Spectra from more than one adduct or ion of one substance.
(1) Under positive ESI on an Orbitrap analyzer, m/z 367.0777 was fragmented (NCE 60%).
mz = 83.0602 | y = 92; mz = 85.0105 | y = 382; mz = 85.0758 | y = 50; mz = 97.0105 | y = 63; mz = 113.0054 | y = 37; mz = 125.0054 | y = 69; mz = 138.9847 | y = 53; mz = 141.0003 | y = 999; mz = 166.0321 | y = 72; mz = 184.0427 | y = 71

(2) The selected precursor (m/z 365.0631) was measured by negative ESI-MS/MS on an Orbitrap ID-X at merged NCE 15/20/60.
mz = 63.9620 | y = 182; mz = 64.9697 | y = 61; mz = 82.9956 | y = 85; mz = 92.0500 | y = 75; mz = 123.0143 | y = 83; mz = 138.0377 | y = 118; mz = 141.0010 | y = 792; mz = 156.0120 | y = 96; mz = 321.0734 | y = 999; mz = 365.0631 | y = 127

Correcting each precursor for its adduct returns 366.0704 from 367.0777 as [M+H]+, 366.0704 from 365.0631 as [M-H]-.
{"formula": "C16H18N2O4S2", "fragments": "from the [M+H]+ precursor, 184.0427 C8H10NO2S+; 166.0321 C8H8NOS+; 141.0003 C6H5O2S+; 85.0105 C4H5S+; 83.0602 C4H7N2+", "smiles": "O=C(O)c1sccc1CN1CCN(S(=O)(=O)c2ccccc2)CC1"}
